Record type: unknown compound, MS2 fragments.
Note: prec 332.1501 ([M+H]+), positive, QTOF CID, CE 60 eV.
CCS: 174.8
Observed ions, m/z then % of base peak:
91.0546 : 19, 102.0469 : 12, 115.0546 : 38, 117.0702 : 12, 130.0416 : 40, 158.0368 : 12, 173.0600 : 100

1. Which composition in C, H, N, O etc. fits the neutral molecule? C18H21NO5
2. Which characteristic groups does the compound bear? ester; amide; methoxy; benzene ring; furan
3. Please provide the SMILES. CCc1ccc2occ(C(=O)NC3(C(=O)OC)CCOCC3)c2c1
